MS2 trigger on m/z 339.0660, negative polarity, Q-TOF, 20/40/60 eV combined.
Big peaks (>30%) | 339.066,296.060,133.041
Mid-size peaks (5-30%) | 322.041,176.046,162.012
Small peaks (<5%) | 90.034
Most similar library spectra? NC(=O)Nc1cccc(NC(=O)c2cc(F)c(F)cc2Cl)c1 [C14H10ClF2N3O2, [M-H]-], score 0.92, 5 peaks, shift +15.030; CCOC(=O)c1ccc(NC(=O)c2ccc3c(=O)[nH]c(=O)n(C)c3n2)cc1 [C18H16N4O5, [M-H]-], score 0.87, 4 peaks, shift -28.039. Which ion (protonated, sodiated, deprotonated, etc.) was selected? [M-H]-. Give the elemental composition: C17H13ClN4O2. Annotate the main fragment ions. 322.041 C17H9ClN3O2-; 296.060 C16H11ClN3O-; 176.046 C8H6N3O2-; 162.012 C9H5ClN-; 133.041 C7H5N2O-. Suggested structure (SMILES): NC(=O)Nc1cccc(NC(=O)c2cc(Cl)cc3cccnc23)c1.
